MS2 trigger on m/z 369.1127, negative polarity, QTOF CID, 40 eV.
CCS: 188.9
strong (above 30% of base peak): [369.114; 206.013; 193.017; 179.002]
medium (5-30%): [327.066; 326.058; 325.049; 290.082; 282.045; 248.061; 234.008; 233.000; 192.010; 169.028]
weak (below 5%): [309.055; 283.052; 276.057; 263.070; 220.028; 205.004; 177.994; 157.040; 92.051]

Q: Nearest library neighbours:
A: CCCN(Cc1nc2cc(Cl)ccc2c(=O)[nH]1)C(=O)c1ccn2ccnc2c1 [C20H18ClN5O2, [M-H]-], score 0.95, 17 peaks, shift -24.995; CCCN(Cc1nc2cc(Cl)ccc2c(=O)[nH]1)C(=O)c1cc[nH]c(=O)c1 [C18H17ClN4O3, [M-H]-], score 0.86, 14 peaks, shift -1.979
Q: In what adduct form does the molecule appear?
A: [M-H]-
Q: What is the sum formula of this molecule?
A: C19H19ClN4O2
Q: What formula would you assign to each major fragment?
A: 327.066 C16H12ClN4O2-, 326.058 C16H11ClN4O2-, 248.061 C12H11ClN3O-, 234.008 C10H5ClN3O2-, 233.000 C10H4ClN3O2-, 206.013 C9H5ClN3O-, 193.017 C9H6ClN2O-, 179.002 C8H4ClN2O-
Q: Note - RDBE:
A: 12
Q: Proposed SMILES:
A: CCCN(Cc1nc2cc(Cl)ccc2c(=O)[nH]1)C(=O)c1ccnc(C)c1
